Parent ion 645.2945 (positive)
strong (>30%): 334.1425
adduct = [2M+Na]+
formula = C19H21NO3
fragments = 334.1425 C19H21NNaO3+
instrument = Bruker timsTOF Pro 2
collision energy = 60 eV
ccs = 255.9
